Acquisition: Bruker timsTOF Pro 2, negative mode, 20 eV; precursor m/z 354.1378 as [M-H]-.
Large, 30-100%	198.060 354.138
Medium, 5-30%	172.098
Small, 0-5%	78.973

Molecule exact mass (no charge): 355.1453
Formula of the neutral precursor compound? C17H25NO5S
Report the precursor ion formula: C17H24NO5S-
Assign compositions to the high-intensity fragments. 198.060 C9H12NO2S-, 172.098 C8H14NO3-
Total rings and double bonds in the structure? 6
Detected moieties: carboxylic acid, sulfonamide, benzene ring
Can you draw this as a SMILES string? C1(C(CNS(=O)(=O)Cc2ccc(CC)cc2)C(=O)O)CCOCC1
What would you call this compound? 3-[(4-ethylphenyl)methanesulfonamido]-2-(oxan-4-yl)propanoic acid
